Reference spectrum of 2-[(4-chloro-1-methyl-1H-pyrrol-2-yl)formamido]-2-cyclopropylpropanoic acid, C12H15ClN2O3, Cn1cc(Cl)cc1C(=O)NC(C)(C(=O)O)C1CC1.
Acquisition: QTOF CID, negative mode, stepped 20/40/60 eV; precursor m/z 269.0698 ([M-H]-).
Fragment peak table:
114.012/78 C5H5ClN-,157.017/8 C6H6ClN2O-,184.053/3,225.080/22 C11H14ClN2O-,269.070/100 C12H14ClN2O3-
Collision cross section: 164.0
